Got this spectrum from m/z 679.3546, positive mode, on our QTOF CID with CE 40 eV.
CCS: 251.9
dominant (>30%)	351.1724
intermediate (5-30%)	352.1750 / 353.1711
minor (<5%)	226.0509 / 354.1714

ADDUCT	[2M+Na]+
FRAGMENTS	226.0509 C8H13NNaO3S+
FORMULA	C16H28N2O3S
SMILES	CC(C1CC1)N(C(=O)NC1CCCCC1S(C)(=O)=O)C1CC1
NAME	3-cyclopropyl-3-(1-cyclopropylethyl)-1-[(1R,2R)-2-methanesulfonylcyclohexyl]urea
